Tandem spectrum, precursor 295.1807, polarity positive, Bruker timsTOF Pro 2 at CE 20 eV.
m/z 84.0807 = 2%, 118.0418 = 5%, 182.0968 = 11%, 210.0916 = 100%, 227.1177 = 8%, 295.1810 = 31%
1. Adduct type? [M+H]+
2. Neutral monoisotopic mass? 294.1732
3. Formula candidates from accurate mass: C19H22N2O (+0.7 ppm), C12H19FN8 (+6.0 ppm), C14H28FO3P (-8.8 ppm), C15H28ClFO2 (-9.4 ppm); 15 CHNOPSFCl formulas within 10 ppm
4. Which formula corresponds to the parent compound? C19H22N2O
5. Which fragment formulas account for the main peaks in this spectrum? 227.1177 C14H15N2O+; 210.0916 C14H12NO+; 182.0968 C13H12N+; 118.0418 C8H6O+
6. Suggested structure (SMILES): O=C(Nc1ccccc1)c1ccc(CNC2CCCC2)cc1
